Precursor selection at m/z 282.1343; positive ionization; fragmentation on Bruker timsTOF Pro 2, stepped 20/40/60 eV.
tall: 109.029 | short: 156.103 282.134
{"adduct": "[M+H]+", "candidate_formulas": "C15H23NS2 (-0.6 ppm), C14H19NO5 (+2.5 ppm), C12H21F2NO2S (+3.3 ppm), C15H20FNOS (+7.3 ppm), C14H20ClN3O (-8.8 ppm); 16 CHNOPSFCl formulas within 10 ppm", "formula": "C14H19NO5", "rdbe": "6", "smiles": "Cc1occc1C(=O)NCC1(CC(=O)O)CCOCC1"}
